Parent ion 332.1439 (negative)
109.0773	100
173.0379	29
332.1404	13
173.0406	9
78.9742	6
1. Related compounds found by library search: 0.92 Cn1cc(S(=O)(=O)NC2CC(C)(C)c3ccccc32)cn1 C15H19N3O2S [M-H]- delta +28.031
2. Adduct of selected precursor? [M-H]-
3. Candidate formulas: C17H23N3O2S (+0.2 ppm), C17H20F5N (-1.2 ppm), C17H20FN3O3 (+6.9 ppm); 46 CHNOPSFCl formulas within 10 ppm
4. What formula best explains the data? C17H23N3O2S
5. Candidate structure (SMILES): Cc1nn(C)c(C)c1S(=O)(=O)NC1CC(C)(C)c2ccccc21
6. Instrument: Bruker timsTOF Pro 2
7. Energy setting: 40 eV
8. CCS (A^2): 180.7
